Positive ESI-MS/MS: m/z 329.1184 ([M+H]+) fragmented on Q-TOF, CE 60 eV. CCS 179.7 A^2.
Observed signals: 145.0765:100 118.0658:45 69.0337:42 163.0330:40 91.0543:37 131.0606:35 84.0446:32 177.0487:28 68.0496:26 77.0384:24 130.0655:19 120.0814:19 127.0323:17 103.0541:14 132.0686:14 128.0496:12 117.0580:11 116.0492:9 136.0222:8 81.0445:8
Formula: C15H16N6OS
Smiles: Cc1ccc(C)c(-n2nnnc2SCc2nnc(C3CC3)o2)c1
